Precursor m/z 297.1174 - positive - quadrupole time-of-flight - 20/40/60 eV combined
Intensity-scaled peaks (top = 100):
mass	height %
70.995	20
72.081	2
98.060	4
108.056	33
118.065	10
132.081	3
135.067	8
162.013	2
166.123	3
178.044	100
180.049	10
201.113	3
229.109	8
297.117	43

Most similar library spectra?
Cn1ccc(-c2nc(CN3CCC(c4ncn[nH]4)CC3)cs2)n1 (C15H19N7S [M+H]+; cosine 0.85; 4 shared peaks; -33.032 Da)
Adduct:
[M+H]+
Neutral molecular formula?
C16H16N4S
What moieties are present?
aniline nitrogen, benzene ring, pyrazole, thiazole
2D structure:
Cn1cc(-c2nc(CN3CCc4ccccc43)cs2)cn1
